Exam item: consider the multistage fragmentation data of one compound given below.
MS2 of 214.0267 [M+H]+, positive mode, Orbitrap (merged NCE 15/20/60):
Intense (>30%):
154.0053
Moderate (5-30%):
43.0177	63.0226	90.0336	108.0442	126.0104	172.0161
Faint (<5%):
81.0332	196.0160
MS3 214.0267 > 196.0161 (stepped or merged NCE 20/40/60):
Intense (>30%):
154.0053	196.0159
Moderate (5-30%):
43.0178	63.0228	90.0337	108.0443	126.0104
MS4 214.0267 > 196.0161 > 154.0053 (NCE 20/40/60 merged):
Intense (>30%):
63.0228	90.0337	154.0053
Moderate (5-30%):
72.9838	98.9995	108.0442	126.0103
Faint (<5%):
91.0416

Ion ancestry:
C9H9ClNO3+ -(H2O)-> C9H7ClNO2+ -(C2H2O)-> C7H5ClNO+
Formula	C9H8ClNO3
Smiles	CC(=O)Nc1c(Cl)cccc1C(=O)O
